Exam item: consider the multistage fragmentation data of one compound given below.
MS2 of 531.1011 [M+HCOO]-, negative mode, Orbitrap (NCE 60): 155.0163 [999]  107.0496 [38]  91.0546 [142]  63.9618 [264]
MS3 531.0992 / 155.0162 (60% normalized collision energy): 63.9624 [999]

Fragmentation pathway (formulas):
C25H24ClN2O7S-, minus C18H17ClN2O5 gives C7H7O2S-
1. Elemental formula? C24H23ClN2O5S
2. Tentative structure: Cc1ccc(S(=O)(=O)N(CC(=O)Nc2ccc3c(c2)OCCO3)Cc2ccc(Cl)cc2)cc1
